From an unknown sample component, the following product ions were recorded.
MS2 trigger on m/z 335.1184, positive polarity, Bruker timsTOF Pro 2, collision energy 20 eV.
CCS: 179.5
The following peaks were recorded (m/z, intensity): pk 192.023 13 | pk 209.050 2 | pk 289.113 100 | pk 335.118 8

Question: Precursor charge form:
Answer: [M+H]+
Question: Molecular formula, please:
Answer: C15H18N4O3S
Question: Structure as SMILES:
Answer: Cn1cc(-c2nc(C(=O)NC3(C(=O)O)CCCCC3)cs2)cn1
